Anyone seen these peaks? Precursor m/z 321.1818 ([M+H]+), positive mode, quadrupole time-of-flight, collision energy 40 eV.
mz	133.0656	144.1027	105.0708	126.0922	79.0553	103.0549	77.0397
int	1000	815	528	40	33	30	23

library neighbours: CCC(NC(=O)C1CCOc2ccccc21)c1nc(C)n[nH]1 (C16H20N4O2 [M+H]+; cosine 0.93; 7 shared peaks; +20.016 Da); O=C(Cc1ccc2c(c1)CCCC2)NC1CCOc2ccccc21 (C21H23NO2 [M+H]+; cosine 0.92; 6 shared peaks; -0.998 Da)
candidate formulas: C10H21F5N6 (-0.8 ppm), C20H23F3 (-2.1 ppm), C17H24N2O4 (+2.9 ppm), C11H25N6O3P (+6.1 ppm), C18H25FN2S (+7.1 ppm); 27 CHNOPSFCl formulas within 10 ppm
formula: C17H24N2O4
fragments: 144.1027 C7H14NO2+, 133.0656 C9H9O+, 105.0708 C8H9+
groups: amide; alcohol; tertiary amine; benzene ring; pyrrolidine
smiles: CC(C(=O)NC1CCOc2ccccc21)N1CC(O)CC1CO
